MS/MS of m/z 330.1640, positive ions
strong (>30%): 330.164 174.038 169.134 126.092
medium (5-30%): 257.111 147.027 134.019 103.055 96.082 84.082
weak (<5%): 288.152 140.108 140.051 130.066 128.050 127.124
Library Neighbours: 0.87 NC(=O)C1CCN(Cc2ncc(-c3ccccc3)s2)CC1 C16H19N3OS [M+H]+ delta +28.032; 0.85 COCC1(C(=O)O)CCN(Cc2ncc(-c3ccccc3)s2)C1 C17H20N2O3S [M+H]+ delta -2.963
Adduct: [M+H]+
Neutral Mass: 329.1562
Formula: C18H23N3OS
Fragments: 174.038 C10H8NS+; 169.134 C9H17N2O+; 126.092 C7H12NO+; 96.082 C6H10N+; 84.082 C5H10N+
Rdbe: 9
Smiles: CC(=O)N(C)C1CCN(Cc2ncc(-c3ccccc3)s2)CC1
Instrument: Bruker timsTOF Pro 2
Collision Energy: 20/40/60 eV combined
Ccs: 182.7
